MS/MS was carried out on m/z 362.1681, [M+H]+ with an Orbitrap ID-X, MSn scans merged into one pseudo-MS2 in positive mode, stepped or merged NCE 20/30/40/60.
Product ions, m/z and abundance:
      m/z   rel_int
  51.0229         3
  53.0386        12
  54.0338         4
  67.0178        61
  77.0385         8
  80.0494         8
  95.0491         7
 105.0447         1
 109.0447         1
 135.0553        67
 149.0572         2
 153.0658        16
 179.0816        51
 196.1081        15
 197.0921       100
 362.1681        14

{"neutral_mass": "361.1613", "precursor_ion": "C16H23F3N3O3+", "fragments": "179.0816 C9H11N2O2+, 135.0553 C7H7N2O+, 67.0178 C4H3O+", "formula": "C16H22F3N3O3", "smiles": "CC1Cc2c(C(=O)NC3CCC(O)(C(F)(F)F)CC3)n[nH]c2C(C)O1"}
